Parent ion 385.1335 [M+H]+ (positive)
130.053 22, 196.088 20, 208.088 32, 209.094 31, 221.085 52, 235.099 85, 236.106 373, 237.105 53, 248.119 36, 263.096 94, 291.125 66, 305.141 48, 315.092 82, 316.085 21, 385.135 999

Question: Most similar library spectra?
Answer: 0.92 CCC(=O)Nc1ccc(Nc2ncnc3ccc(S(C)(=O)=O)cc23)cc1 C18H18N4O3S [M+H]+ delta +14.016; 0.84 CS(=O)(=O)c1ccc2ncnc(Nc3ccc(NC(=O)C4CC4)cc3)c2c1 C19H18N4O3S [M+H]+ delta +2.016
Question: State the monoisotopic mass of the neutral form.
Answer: 384.1256
Question: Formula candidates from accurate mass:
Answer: C14H23F2N2O6P (+0.1 ppm), C19H20N4O3S (+1.6 ppm), C12H25N4O6PS (+7.8 ppm), C17H30Cl2O3S (-7.9 ppm); 132 CHNOPSFCl formulas within 10 ppm
Question: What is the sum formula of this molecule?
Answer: C19H20N4O3S
Question: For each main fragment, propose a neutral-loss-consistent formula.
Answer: 315.092 C15H15N4O2S+, 291.125 C17H15N4O+, 235.099 C14H11N4+
Question: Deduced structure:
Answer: CC(C)C(=O)Nc1ccc(Nc2ncnc3ccc(S(C)(=O)=O)cc23)cc1
Question: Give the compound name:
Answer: N-{4-[(6-methanesulfonylquinazolin-4-yl)amino]phenyl}-2-methylpropanamide
Question: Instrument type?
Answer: Bruker timsTOF Pro 2
Question: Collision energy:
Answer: 20/40/60 eV combined
Question: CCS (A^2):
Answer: 207.5
